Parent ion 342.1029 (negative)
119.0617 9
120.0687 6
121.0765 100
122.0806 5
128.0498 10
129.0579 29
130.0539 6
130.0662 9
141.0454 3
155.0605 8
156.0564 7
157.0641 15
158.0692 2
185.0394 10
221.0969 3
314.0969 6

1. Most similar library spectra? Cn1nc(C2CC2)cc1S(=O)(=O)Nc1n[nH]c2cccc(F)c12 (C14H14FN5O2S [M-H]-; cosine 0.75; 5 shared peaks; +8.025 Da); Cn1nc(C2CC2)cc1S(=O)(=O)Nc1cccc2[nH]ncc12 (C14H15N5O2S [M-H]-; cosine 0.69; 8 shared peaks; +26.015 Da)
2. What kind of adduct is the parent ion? [M-H]-
3. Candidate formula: C16H17N5O2S
4. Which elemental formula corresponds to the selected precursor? C16H16N5O2S-
5. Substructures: aniline nitrogen; sulfonamide; benzene ring; imidazole; pyrazole
6. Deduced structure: O=S(=O)(Nc1ccc(-c2cn[nH]c2)cc1)c1cnc2n1CCCC2
7. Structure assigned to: N-[4-(1H-pyrazol-4-yl)phenyl]-5H,6H,7H,8H-imidazo[1,2-a]pyridine-3-sulfonamide
8. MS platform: Bruker timsTOF Pro 2
9. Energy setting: 60 eV
10. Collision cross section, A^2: 184.7
